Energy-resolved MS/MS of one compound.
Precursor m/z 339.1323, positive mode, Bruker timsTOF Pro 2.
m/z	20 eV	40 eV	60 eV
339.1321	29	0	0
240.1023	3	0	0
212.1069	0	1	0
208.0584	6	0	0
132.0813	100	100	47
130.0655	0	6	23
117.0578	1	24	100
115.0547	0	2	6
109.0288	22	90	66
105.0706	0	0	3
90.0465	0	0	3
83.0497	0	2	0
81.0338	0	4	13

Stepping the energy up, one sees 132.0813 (C9H10N+) lose its lead to 117.0578 (C8H7N+).
{"adduct": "[M+H]+", "formula": "C17H17F3N2O2", "smiles": "Cc1cc(C(=O)N(CC(F)(F)F)C2CCCc3cccnc32)co1"}
